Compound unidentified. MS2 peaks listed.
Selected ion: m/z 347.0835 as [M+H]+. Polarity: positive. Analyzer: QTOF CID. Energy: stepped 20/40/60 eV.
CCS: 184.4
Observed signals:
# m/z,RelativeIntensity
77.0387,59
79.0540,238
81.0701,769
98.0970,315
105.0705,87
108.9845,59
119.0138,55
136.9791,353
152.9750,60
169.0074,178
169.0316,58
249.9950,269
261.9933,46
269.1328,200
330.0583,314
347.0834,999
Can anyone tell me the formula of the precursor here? C14H20ClN2O4S+. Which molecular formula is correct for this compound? C14H19ClN2O4S. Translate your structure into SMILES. COC(=O)c1ccc(S(=O)(=O)NC2CCC(N)CC2)cc1Cl.
